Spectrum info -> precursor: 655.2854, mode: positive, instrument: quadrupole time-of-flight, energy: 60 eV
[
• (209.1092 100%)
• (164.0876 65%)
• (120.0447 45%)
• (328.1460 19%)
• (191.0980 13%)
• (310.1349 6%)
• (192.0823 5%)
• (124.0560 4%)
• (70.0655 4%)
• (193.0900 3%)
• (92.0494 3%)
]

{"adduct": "[2M+H]+", "formula": "C18H18FN3O2", "groups": "amide; lactam; benzene ring; pyridine; aryl fluoride", "smiles": "O=C(Cc1cccnc1)NC1CCCN(c2ccccc2F)C1=O"}
